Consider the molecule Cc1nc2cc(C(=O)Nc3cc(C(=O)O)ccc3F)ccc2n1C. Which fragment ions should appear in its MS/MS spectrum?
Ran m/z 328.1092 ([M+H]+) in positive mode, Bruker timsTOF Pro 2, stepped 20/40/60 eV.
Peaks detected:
# STRONG (>30%)
146.084, 152.053, 173.071, 328.110
# MEDIUM (5-30%)
91.054, 106.065, 118.065, 131.061, 145.076, 147.092, 175.087, 203.081, 262.098, 290.094, 310.101
# WEAK (<5%)
104.050, 132.068, 154.049, 220.108, 285.107
